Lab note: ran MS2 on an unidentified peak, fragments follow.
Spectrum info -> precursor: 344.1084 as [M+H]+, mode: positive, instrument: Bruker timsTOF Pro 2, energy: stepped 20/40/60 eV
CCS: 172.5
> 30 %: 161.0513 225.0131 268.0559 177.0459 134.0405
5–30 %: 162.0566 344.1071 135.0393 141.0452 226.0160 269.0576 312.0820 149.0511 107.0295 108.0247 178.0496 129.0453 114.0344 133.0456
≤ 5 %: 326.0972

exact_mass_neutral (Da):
343.1002
Precursor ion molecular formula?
C14H19FN3O4S+
Peak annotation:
312.0820 C13H15FN3O3S+; 268.0559 C11H11FN3O2S+; 225.0131 C9H6FN2O2S+; 161.0513 C9H6FN2+; 141.0452 C9H5N2+
Label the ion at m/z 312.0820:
C13H15FN3O3S+
What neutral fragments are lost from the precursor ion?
CH4O (methanol) to 312.0820
So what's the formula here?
C14H18FN3O4S
What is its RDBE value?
7
Elucidated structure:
COCC(O)CN(C)S(=O)(=O)c1ccc(-n2cccn2)c(F)c1
